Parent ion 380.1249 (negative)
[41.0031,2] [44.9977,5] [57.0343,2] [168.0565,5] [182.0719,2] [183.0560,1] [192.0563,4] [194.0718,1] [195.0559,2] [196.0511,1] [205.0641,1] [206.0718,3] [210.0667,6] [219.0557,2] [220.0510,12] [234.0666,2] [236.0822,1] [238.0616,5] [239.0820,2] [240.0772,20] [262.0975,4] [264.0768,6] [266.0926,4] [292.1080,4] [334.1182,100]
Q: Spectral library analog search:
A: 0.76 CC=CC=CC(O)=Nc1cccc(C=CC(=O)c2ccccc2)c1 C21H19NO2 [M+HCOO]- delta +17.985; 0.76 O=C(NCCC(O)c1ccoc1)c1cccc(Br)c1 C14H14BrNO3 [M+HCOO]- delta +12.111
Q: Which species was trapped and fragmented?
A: [M+HCOO]-
Q: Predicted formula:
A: C19H17N3O3
Q: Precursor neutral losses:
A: CH2O2 (formic acid from the adduct) to 334.1182
Q: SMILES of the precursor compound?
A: Cc1ccc(CNc2ncnc3ccc(-c4ccc(CO)o4)cc23)o1
Q: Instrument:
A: Orbitrap ID-X, MSn scans merged into one pseudo-MS2
Q: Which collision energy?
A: stepped or merged NCE 15/20/40/60
